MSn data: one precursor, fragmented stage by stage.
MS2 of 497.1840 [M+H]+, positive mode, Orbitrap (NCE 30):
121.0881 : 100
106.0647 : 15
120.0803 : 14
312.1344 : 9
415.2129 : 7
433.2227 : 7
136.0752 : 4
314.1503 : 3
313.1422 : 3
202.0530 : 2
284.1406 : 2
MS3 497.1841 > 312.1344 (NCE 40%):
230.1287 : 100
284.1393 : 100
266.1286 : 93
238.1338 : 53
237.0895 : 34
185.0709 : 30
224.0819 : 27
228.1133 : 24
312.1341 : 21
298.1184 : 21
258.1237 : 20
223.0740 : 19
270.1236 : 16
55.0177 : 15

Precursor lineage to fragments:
C25H29N4O5S+ -(C8H11NO2S)-> C17H18N3O3+
What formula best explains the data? C25H28N4O5S. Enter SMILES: O=C1CCC(=O)n2nc(CCC)c(-c3ccc(OC)c(S(=O)(=O)Nc4ccc(CC)cc4)c3)c2N1.
